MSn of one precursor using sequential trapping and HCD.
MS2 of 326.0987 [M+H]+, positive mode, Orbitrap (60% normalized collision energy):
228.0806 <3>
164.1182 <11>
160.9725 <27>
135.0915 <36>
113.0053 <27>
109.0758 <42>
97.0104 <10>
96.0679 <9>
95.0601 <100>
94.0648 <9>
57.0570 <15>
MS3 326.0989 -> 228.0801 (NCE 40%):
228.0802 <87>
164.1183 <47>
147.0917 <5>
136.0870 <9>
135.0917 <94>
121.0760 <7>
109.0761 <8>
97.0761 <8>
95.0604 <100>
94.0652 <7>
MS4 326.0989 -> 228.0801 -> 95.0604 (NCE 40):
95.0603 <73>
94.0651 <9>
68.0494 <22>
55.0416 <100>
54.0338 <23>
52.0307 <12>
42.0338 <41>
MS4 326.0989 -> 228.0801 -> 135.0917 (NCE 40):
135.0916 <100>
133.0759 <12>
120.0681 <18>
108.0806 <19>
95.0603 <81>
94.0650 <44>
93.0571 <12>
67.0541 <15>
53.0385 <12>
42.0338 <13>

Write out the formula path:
C14H20N3O2S2+ -(C5H6S)-> C9H14N3O2S+ -(C4H7NO2S)-> C5H7N2+
C14H20N3O2S2+ -(C5H6S)-> C9H14N3O2S+ -(CH3NO2S)-> C8H11N2+
{"formula": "C14H19N3O2S2", "smiles": "Cc1ccc(S(=O)(=O)N2CCCC(c3ccn(C)n3)C2)s1"}
